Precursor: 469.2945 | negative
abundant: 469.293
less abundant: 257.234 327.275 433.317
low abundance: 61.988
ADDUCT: [M+Cl]-
NEUTRAL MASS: 434.3257
FORMULA: C24H42N4O3
CLASS: Carboxylic acids and derivatives / Amino acids, peptides, and analogues
SMILES: c1cc(O)ccc1CC(NC(=O)CCC)C(=O)NCCCCCCCNCCCCN
NAME: Philanthotoxin-74
INSTRUMENT: Orbitrap ID-X, MSn scans merged into one pseudo-MS2
COLLISION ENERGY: merged NCE 15/20/40/60
